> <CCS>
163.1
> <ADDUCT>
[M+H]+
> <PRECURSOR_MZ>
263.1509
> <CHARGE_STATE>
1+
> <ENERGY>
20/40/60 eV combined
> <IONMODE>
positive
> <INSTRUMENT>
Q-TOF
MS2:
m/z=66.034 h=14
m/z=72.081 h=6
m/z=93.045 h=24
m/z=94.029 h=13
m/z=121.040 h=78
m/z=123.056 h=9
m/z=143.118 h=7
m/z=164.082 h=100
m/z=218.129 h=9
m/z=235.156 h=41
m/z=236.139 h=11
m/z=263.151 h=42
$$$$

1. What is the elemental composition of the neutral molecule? C13H18N4O2
2. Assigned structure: CCCC1C(=O)NCCN1C(=O)c1cncnc1C
